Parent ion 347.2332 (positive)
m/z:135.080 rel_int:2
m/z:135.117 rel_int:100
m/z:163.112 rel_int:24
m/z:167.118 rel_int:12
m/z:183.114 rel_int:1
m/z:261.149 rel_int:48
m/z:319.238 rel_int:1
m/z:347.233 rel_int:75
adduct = [M+H]+
neutral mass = 346.2256
candidate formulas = C20H30N2O3 (+0.8 ppm), C10H28F2N8O3 (+2.0 ppm), C15H31ClN6O (+3.3 ppm), C14H31N6O2P (+3.8 ppm), C18H35O4P (-4.0 ppm); 19 CHNOPSFCl formulas within 10 ppm
formula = C20H30N2O3
fragments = 167.118 C9H15N2O+; 163.112 C11H15O+; 135.117 C10H15+
groups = amide, alcohol, piperazine
smiles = O=C(N1CCN(C(=O)C23CC4CC(CC(C4)C2)C3)CC1)C1(O)CCC1
instrument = Bruker timsTOF Pro 2
collision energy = 20 eV
ccs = 188.1
